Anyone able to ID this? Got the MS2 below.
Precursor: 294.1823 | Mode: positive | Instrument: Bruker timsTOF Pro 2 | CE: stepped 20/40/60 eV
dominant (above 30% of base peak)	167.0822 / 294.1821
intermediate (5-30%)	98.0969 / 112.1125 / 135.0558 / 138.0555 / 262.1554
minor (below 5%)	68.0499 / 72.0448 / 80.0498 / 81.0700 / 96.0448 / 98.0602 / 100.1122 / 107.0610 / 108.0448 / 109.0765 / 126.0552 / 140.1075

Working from [M+H]+: M = 294.1823 - 1.0073 = 293.1750 Da.
10 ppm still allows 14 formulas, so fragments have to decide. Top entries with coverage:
C8H23N9OS +1.4 ppm, 25%
C15H23N3O3 +3.7 ppm, 100%
C10H24ClN7O +6.6 ppm, 27%
C9H24N7O2P +7.2 ppm, 34%
C8H20FN9O2 +9.0 ppm, 26%
Given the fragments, C15H23N3O3 is the most plausible formula (+3.7 ppm; RDBE 6).
Product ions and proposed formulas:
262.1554 C14H20N3O2+, loss of methanol (CH4O)
167.0822 C8H11N2O2+, loss of C7H13NO
138.0555 C7H8NO2+, loss of C8H16N2O
135.0558 C7H7N2O+, loss of C8H17NO2
112.1125 C7H14N+, loss of C8H10N2O3
108.0448 C6H6NO+, loss of C9H18N2O2
98.0969 C6H12N+, loss of C9H12N2O3
Note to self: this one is n1(CC(=O)N2CCCCC2C)nc(C)c(C(=O)OC)c1C, C15H23N3O3.
